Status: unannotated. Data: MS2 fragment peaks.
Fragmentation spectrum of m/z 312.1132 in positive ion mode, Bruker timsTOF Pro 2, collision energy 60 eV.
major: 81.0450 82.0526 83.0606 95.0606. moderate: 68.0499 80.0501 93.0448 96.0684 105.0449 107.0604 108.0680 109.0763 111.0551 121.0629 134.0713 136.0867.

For [M+H]+ the neutral molecule weighs 312.1132 - 1.0073 = 311.1059.
Taking C12H17N5O3S from the 40 candidates at 10 ppm (+2.3 ppm error, RDBE 7).
Fragment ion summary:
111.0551 C5H7N2O+, loss of C7H11N3O2S
109.0763 C6H9N2+, loss of C6H9N3O3S
107.0604 C6H7N2+, loss of C6H11N3O3S
95.0606 C5H7N2+, loss of C7H11N3O3S
83.0606 C4H7N2+, loss of C8H11N3O3S
82.0526 C4H6N2+, loss of C8H12N3O3S
81.0450 C4H5N2+, loss of C8H13N3O3S
Interpreted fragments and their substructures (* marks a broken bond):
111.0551 *OC(*)c1cnn(C)c1
109.0763 *CC(*)c1cnn(C)c1
107.0604 *CC(*)c1cnn(C)c1
95.0606 *C(*)c1cnn(C)c1
Record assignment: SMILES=Cn1cnc(S(=O)(=O)N2CCOC(c3cnn(C)c3)C2)c1; formula=C12H17N5O3S
Isomeric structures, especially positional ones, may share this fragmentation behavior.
